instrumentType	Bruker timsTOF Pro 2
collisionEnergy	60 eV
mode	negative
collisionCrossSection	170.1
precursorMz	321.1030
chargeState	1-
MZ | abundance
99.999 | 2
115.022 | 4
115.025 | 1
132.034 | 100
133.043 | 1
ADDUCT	[M-H]-
FORMULA	C14H18N4O3S
RDBE	8
GROUPS	ester, phenol, thioether, benzene ring
SMILES	CCOC(=O)CCC(C)Sc1nnnn1-c1ccc(O)cc1
NAME	ethyl 4-{[1-(4-hydroxyphenyl)-1H-1,2,3,4-tetrazol-5-yl]sulfanyl}pentanoate
